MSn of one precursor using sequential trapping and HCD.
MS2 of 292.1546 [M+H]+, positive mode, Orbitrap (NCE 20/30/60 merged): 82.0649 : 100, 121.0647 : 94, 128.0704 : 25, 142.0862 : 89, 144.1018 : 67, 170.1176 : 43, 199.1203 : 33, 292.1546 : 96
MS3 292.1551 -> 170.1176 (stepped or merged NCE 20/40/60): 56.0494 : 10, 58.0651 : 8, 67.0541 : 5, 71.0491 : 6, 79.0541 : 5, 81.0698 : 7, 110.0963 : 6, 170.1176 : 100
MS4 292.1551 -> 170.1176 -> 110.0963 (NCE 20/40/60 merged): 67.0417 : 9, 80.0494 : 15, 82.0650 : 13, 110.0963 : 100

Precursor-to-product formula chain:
C16H22NO4+ -(C7H6O2)-> C9H16NO2+ -(C2H4O2)-> C7H12N+
{"formula": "C16H21NO4", "smiles": "CC(Oc1ccccc1)C(=O)N1CCC(CC(=O)O)CC1"}
